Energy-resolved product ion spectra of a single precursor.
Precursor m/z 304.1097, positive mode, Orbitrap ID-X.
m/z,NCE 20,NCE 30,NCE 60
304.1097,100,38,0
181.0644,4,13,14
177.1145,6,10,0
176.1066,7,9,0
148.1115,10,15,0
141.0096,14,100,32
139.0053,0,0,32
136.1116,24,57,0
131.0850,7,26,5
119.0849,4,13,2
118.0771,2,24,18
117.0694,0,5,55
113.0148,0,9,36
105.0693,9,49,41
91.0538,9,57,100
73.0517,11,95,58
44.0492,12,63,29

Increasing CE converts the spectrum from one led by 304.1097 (C17H19ClNO2+) to one led by 91.0538 (C7H7+).
1. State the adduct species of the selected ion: [M+H]+
2. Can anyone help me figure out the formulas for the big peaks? 177.1145 C11H15NO+; 148.1115 C10H14N+; 141.0096 C7H6ClO+; 136.1116 C9H14N+; 119.0849 C9H11+; 118.0771 C9H10+; 117.0694 C9H9+; 113.0148 C6H6Cl+
3. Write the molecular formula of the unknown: C17H18ClNO2
4. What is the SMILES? O=C(COc1ccc(Cl)cc1)NCCCc1ccccc1
5. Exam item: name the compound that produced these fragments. 2-(4-chlorophenoxy)-N-(3-phenylpropyl)acetamide
